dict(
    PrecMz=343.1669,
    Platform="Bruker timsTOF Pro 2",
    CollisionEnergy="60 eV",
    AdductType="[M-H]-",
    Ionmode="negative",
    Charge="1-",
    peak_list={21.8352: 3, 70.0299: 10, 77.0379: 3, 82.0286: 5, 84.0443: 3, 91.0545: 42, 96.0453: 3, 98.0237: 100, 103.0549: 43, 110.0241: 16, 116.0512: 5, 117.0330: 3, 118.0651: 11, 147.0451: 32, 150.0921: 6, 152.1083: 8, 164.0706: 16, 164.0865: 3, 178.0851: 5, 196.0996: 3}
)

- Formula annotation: C19H24N2O4
- Exercise: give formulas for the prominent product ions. 164.0706 C9H10NO2-; 147.0451 C9H7O2-; 103.0549 C8H7-; 98.0237 C4H4NO2-; 91.0545 C7H7-
- Elucidated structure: O=C(NC(Cc1ccccc1)C(=O)O)C1CC(=O)N(C2CCCC2)C1
